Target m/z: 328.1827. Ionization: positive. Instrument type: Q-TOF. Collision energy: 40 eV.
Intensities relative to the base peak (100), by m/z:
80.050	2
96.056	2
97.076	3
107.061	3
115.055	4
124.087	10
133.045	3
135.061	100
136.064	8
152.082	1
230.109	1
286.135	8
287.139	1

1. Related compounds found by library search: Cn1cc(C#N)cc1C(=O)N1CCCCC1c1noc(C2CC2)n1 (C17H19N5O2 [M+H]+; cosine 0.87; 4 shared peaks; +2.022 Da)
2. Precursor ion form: [M+H]+
3. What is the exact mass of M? 327.1747
4. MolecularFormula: C19H22FN3O
5. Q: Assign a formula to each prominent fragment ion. 286.135 C16H17FN3O+; 135.061 C9H8F+; 124.087 C6H10N3+
6. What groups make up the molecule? amide; benzene ring; pyrazole; aryl fluoride
7. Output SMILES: N(C(=O)C1CCc2cc(F)ccc21)c1cnn(C(C)C)c1C1CC1
